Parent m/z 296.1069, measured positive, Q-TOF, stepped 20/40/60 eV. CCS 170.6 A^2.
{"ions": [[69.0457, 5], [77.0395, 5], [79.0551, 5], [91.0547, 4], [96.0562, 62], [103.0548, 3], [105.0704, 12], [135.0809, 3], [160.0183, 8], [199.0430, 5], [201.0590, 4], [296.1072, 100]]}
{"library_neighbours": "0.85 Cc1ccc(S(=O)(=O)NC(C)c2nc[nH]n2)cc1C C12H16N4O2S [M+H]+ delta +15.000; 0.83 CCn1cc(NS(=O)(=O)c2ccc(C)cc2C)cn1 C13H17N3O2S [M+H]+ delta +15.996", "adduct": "[M+H]+", "neutral_mass": "295.0991", "formula": "C13H17N3O3S", "precursor_ion": "C13H18N3O3S+", "fragments": "105.0704 C8H9+, 96.0562 C4H6N3+, 77.0395 C6H5+", "smiles": "COc1c(C)cc(S(=O)(=O)Nc2ccnn2C)cc1C"}
